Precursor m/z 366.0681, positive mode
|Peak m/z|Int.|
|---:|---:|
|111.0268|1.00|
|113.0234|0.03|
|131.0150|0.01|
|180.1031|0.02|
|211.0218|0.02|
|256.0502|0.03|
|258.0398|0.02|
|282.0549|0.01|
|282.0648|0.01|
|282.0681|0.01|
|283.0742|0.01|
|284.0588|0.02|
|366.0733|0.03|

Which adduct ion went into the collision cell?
[M+H]+
Formula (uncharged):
C16H16ClN3O3S
Identify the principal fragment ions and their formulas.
111.0268 C6H7S+
Annotated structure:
CC(=O)Nc1ccc(NC(=O)C(=O)NC(C)c2cccs2)cc1Cl
Chemical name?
N'-(3-chloro-4-acetamidophenyl)-N-[1-(thiophen-2-yl)ethyl]ethanediamide
MS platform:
Bruker timsTOF Pro 2
Energy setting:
20 eV
Collision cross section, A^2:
188.2
